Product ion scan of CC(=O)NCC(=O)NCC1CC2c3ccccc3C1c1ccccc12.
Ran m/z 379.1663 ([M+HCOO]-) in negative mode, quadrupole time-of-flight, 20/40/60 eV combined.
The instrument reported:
[113.0719]=230, [155.0824]=43, [179.0867]=25, [291.1494]=396, [333.1603]=999
CCS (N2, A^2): 193.2
